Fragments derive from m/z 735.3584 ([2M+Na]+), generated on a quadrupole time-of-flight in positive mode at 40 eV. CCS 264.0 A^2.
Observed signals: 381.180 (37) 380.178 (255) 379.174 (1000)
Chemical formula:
C19H24N4O3
Which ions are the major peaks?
379.174 C19H24N4NaO3+
Assigned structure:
COc1ncccc1CNC(=O)NCC(=O)Nc1c(C)cc(C)cc1C
